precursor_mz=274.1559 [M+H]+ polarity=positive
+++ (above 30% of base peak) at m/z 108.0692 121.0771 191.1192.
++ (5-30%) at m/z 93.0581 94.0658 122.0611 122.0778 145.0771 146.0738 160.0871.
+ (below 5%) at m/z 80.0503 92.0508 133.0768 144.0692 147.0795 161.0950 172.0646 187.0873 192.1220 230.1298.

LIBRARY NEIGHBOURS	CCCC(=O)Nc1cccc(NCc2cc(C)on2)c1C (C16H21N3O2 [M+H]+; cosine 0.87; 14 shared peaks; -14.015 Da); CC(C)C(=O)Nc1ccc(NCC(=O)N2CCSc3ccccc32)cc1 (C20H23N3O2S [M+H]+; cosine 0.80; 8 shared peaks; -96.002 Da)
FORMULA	C15H19N3O2
PRECURSOR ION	C15H20N3O2+
FRAGMENTS	191.1192 C11H15N2O+; 145.0771 C9H9N2+; 121.0771 C7H9N2+; 108.0692 C6H8N2+; 93.0581 C6H7N+
NAME	2-methyl-N-(3-{[(5-methyl-1,2-oxazol-3-yl)methyl]amino}phenyl)propanamide
SMILES	Cc1cc(CNc2cccc(NC(=O)C(C)C)c2)no1
INSTRUMENT	Bruker timsTOF Pro 2
COLLISION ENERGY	40 eV
CCS	164.0
